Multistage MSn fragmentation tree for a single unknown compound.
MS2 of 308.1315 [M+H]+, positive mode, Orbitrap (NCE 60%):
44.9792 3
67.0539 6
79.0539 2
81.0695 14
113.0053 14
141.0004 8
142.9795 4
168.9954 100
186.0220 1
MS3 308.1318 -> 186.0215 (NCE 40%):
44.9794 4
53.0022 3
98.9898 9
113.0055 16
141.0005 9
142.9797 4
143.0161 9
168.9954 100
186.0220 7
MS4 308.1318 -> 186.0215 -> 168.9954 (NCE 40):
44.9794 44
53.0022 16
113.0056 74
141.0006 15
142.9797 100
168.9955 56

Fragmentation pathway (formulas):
C16H22NO3S+ -(C9H14)-> C7H8NO3S+ -(H3N)-> C7H5O3S+
Anyone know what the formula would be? C16H21NO3S
What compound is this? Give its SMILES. CC1CC2CCCCC2N1C(=O)c1scc2c1OCCO2
